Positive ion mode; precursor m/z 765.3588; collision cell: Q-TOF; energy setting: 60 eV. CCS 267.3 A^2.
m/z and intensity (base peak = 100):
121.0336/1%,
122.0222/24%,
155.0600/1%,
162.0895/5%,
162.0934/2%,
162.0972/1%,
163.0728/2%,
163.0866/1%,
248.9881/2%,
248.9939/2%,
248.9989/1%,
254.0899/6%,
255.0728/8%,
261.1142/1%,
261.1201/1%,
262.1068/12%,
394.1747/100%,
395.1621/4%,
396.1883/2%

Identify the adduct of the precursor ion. [2M+Na]+. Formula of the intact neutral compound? C20H25N3O4. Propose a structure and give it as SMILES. o1nc(-c2ccc(C)cc2)nc1CCC(=O)NC1CCCCCC1C(=O)O. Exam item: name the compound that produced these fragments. 2-{3-[3-(4-methylphenyl)-1,2,4-oxadiazol-5-yl]propanamido}cycloheptane-1-carboxylic acid.
